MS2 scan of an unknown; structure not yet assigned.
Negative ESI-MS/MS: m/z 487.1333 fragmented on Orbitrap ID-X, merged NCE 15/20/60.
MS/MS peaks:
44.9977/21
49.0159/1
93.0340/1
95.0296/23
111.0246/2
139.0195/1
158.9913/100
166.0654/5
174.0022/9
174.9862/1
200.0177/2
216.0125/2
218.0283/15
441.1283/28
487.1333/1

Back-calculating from [M+HCOO]-, 487.1333 - 44.9982 yields a neutral mass of 442.1351 Da.
Accurate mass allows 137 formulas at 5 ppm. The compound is C23H23FN2O4S (-2.6 ppm, 13 rings plus double bonds).
How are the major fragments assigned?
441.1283 C23H22FN2O4S-, loss of formic acid from the adduct (CH2O2)
218.0283 C11H8NO2S-, loss of C13H16FNO4
174.0022 C9H4NOS-, loss of C15H20FNO5
95.0296 C6H4F-, loss of C18H20N2O6S
Confirmed: O=S(=O)(c1ccc(F)cc1)N(CCO)CC(O)Cn1c2ccccc2c2ccccc21 (C23H23FN2O4S).
Without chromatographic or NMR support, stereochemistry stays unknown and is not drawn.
